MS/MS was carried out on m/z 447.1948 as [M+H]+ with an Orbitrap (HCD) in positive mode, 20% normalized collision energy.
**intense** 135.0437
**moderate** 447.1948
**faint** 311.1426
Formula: C23H30N2O5S
Smiles: c1cc(OCCCC)c(C)cc1S(=O)(=O)N1CCN(Cc2ccc3c(c2)OCO3)CC1
